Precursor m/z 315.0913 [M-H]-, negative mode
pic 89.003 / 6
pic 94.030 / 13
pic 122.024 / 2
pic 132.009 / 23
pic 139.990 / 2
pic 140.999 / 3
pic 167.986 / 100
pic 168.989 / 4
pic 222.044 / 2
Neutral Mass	316.0979
Formula	C17H17ClN2O2
Smiles	CC(C(=O)Nc1ccc(Oc2ccncc2)c(Cl)c1)C1CC1
Instrument	Bruker timsTOF Pro 2
Collision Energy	60 eV
Ccs	180.7
